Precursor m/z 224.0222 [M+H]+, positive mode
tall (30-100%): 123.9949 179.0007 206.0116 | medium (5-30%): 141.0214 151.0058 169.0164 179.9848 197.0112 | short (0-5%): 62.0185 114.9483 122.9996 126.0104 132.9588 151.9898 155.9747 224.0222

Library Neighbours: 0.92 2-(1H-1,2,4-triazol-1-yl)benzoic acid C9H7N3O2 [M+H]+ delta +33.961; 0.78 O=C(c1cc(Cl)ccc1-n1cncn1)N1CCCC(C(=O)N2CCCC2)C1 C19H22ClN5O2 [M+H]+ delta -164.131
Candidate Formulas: C9H6ClN3O2 (+0.3 ppm), C8H6N3O3P (+1.1 ppm), C5H4F3N5S (+4.4 ppm), C6H7ClFN3O3 (-4.8 ppm); 7 CHNOPSFCl formulas within 5 ppm
Formula: C9H6ClN3O2
Fragments: 206.0116 C9H5ClN3O+, 122.9996 C7H4Cl+
Smiles: O=C(O)c1cc(Cl)ccc1-n1cncn1
Name: 5-CHLORO-2-(1H-1,2,4-TRIAZOL-1-YL)BENZOIC ACID
Instrument: Orbitrap ID-X
Collision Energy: 45% (normalized)
